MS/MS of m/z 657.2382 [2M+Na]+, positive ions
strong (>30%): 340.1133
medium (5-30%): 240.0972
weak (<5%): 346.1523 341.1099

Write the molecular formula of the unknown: C15H18F3NO3
SMILES: C(=O)(O)C(C)C(=O)N(CC)C(C)c1cccc(C(F)(F)F)c1
Instrument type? Bruker timsTOF Pro 2
CE: 40 eV
CCS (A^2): 238.2
